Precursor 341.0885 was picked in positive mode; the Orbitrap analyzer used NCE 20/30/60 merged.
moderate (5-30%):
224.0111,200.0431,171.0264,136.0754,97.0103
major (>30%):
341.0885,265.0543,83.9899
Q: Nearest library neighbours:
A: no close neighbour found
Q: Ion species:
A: [M+H]+
Q: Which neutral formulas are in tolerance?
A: C17H16N4S2 (-1.2 ppm), C19H11F3N2O (-3.3 ppm), C18H19Cl2FO (+4.5 ppm), C14H17FN4OS2 (-4.6 ppm); 47 CHNOPSFCl formulas within 5 ppm
Q: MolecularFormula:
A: C17H16N4S2
Q: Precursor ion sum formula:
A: C17H17N4S2+
Q: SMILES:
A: CCCSCc1nnc2sc(-c3ccc4ccccc4c3)nn12
